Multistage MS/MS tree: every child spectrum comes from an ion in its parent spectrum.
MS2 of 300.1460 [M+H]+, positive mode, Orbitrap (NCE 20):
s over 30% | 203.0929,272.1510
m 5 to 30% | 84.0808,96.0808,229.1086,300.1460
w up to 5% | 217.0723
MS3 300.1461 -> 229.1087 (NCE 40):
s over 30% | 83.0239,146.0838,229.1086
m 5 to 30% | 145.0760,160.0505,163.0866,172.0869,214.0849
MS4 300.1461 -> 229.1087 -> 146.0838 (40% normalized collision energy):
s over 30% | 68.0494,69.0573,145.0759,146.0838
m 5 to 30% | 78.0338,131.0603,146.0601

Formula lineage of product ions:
C15H18N5O2+ -(C3H5NO)-> C12H13N4O+ -(C3H3N2O)-> C9H10N2+
- Provide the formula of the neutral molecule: C15H17N5O2
- Structural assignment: Cc1noc(-c2ccc(N3CCN(C4CC4)C(=O)C3)nc2)n1
